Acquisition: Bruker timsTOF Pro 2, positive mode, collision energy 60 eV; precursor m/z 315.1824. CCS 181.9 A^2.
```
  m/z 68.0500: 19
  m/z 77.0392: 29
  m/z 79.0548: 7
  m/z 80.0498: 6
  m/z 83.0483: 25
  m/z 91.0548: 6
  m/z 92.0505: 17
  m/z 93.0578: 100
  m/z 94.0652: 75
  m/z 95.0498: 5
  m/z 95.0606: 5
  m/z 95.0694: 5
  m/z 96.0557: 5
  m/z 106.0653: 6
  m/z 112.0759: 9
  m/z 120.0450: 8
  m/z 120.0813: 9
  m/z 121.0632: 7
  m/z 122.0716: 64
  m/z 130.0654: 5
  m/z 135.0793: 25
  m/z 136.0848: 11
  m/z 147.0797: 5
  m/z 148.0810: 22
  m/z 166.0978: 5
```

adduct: [M+H]+
neutral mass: 314.1743
formula: C17H22N4O2
fragments: 122.0716 C6H8N3+, 94.0652 C6H8N+, 93.0578 C6H7N+
smiles: CCN(C(=O)Cc1nnc(C2CCOCC2)[nH]1)c1ccccc1
